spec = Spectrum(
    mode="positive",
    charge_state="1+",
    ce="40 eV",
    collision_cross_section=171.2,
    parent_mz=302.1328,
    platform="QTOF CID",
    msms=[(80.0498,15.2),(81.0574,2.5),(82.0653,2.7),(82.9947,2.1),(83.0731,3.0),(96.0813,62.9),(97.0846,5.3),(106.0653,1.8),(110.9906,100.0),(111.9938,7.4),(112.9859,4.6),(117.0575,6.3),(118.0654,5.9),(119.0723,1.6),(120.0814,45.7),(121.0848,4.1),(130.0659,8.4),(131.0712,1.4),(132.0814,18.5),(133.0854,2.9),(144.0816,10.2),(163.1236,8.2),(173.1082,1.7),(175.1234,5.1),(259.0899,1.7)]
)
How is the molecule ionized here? [M+H]+. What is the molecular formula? C16H19N3OS. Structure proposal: CN1CCC(CNC(=O)c2cccs2)C1c1cccnc1. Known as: N-{[(2R,3S)-1-methyl-2-(pyridin-3-yl)pyrrolidin-3-yl]methyl}thiophene-2-carboxamide.
